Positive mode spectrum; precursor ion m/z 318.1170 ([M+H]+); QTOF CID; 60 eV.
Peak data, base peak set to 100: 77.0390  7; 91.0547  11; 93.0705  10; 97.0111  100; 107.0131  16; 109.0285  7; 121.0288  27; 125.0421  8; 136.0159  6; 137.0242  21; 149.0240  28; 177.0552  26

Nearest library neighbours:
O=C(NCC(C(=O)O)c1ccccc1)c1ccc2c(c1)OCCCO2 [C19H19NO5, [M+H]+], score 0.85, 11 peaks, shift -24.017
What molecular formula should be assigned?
C17H19NO3S
Characteristic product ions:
77.0390 = phenyl
Substructure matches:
amide; benzene ring; thiophene
Structural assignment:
CC(Cc1ccsc1)NC(=O)c1ccc2c(c1)OCCCO2
